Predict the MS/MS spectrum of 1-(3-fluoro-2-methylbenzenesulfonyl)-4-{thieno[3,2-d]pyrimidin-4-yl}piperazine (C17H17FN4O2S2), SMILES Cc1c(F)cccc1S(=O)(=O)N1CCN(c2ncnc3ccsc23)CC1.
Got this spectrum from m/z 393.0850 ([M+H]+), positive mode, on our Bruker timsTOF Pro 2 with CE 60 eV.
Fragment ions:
>30%: m/z 136.010 164.029 165.036 166.044 178.044
5-30%: m/z 150.025 151.032 152.029 159.067 176.029 187.098 192.060 219.071
<5%: m/z 108.999 110.006 135.002 138.025 160.088 177.041 191.040
CCS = 185.6
